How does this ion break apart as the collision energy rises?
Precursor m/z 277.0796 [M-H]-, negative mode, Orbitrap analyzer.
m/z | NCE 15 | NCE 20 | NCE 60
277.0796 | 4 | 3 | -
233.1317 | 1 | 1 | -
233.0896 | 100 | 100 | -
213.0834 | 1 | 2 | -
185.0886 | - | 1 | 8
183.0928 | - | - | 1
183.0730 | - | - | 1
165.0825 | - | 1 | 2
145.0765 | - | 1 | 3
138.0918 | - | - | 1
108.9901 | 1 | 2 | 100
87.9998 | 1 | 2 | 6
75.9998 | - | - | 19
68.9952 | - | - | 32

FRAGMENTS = 233.0896 C10H12F3N2O-; 68.9952 CF3-
FORMULA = C11H13F3N2O3
SMILES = CC1CCCN(c2nc(C(F)(F)F)c(C(=O)O)o2)C1
